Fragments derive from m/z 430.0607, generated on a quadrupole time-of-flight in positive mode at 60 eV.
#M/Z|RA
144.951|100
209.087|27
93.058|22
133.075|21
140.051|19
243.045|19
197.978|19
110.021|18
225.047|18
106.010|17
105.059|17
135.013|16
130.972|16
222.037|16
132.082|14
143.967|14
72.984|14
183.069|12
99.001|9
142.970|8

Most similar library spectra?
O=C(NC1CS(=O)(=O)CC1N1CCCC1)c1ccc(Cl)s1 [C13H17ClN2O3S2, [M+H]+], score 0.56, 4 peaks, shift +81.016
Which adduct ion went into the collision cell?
[M+H]+
Which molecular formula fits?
C18H15ClF3N3O2S
Canonical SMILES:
Cc1ccc(C(=O)NCC(F)(F)F)cc1NCc1cnoc1-c1ccc(Cl)s1
